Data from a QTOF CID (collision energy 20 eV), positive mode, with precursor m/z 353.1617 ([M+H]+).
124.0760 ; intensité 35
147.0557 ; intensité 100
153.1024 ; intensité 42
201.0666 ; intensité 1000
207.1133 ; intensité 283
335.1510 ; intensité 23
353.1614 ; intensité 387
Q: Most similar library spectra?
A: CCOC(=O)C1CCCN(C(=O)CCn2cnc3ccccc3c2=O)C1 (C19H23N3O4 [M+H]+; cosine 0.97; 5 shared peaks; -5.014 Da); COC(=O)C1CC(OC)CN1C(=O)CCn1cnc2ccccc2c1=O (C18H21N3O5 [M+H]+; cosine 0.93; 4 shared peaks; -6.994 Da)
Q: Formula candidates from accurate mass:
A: C16H27ClF2N2S (-2.1 ppm), C10H22FN8O3P (+2.2 ppm), C19H20N4O3 (+2.5 ppm), C12H25FN6OS2 (+8.2 ppm); 55 CHNOPSFCl formulas within 10 ppm
Q: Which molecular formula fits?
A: C19H20N4O3
Q: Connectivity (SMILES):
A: Cc1cc(C2CCCN2C(=O)CCn2cnc3ccccc3c2=O)no1
